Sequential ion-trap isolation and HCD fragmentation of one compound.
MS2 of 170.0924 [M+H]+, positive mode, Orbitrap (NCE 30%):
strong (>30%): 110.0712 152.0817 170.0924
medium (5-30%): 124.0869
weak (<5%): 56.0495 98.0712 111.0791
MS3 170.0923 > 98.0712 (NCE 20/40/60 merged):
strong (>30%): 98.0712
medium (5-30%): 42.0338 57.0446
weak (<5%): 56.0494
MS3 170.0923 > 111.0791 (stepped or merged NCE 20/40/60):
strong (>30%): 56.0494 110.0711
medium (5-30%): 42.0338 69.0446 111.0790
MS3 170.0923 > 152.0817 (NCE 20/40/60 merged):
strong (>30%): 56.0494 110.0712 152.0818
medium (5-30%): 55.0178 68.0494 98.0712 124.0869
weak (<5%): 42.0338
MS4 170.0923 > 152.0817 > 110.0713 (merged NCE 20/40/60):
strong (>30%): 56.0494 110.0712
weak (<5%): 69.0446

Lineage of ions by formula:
C7H12N3O2+ -(C3H4O2)-> C4H8N3+
C7H12N3O2+ -(C2H3O2)-> C5H9N3+
C7H12N3O2+ -(H2O)-> C7H10N3O+ -(C2H2O)-> C5H8N3+
Top-ranked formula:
C7H11N3O2
Structure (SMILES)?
Cc1nnc(CCC(=O)O)n1C
